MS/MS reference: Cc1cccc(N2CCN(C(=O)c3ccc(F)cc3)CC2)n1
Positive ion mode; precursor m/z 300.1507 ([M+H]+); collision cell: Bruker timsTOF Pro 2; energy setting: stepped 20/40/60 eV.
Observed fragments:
75.0233 78 C6H3+
95.0298 567 C6H4F+
123.0250 999 C7H4FO+
166.0671 46 C9H9FNO+
300.1514 704 C17H19FN3O+
Collision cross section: 166.6
